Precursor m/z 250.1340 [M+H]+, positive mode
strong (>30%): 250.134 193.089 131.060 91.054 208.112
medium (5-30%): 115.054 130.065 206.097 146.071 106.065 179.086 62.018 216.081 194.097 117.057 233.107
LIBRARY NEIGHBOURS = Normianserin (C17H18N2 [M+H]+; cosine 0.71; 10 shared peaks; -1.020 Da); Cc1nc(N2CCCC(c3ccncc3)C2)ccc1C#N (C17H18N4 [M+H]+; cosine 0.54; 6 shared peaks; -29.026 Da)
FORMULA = C16H15N3
CLASS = Benzazepines / Dibenzazepines
SMILES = NC1=NCC2c3ccccc3Cc3ccccc3N12
NAME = epinastine
INSTRUMENT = Orbitrap ID-X
COLLISION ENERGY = 60% (normalized)
